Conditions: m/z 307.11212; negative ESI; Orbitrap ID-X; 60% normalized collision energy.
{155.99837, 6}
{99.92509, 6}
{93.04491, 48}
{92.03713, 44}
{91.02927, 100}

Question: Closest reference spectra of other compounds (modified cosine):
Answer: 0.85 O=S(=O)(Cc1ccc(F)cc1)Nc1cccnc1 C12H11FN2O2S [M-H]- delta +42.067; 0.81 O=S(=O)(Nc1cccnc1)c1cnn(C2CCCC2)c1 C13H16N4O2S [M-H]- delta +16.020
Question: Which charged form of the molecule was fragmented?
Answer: [M-H]-
Question: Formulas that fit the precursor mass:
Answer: C15H20N2O3S (-0.2 ppm), C13H22F2N2S2 (+0.5 ppm), C9H21N6O2PS (+3.1 ppm), C10H20F4N2O2S (+4.0 ppm), C17H21ClO3 (+4.8 ppm); 20 CHNOPSFCl formulas within 5 ppm
Question: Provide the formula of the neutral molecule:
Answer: C15H20N2O3S
Question: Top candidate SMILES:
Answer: CC1(C)C2CCC1(CS(=O)(=O)Nc1ccccn1)C(=O)C2
